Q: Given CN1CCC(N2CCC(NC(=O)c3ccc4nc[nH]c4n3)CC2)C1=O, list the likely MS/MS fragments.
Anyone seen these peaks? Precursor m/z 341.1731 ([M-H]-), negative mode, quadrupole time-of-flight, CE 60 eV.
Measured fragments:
strong (>30%): 118.0412 [C6H4N3-]
medium (5-30%): 91.0303 [C5H3N2-] 187.0621 [C9H7N4O-]
weak (<5%): 117.0338
CCS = 185.5
